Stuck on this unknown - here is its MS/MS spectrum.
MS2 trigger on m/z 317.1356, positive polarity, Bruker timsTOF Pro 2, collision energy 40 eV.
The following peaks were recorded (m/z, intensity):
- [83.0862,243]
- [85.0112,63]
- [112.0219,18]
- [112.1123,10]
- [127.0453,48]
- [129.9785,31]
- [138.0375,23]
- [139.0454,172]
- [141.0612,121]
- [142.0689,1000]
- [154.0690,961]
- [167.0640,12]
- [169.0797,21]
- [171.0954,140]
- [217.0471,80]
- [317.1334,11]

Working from [M+H]+: M = 317.1356 - 1.0073 = 316.1283 Da.
Within 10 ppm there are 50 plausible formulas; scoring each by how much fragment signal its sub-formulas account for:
C12H18F2N6S +0.5 ppm, 88%
C14H24N2O2S2 +1.3 ppm, 92%
C9H19F3N6OS -3.1 ppm, 87%
C11H23ClF2N4S -5.3 ppm, 53%
Selected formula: C14H24N2O2S2 (error +1.3 ppm, RDBE 4).
MS2 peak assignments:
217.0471 C8H13N2OS2+, loss of C6H12O
171.0954 C8H15N2S+, loss of C6H10O2S
154.0690 C8H12NS+, loss of C6H13NO2S
142.0689 C7H12NS+, loss of C7H13NO2S
141.0612 C7H11NS+, loss of C7H14NO2S
139.0454 C7H9NS+, loss of C7H16NO2S
83.0862 C6H11+, loss of C8H14N2O2S2
Suggested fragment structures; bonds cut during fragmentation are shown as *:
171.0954 *NCCc1csc(C(C)C)n1
154.0690 *CCc1csc(C(C)C)n1
142.0689 *Cc1csc(C(C)C)n1
141.0612 *Cc1csc(C(C)C)n1
The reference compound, CC1CCC(S(=O)(=O)NCCc2csc(C(C)C)n2)C1, has the formula C14H24N2O2S2.
Because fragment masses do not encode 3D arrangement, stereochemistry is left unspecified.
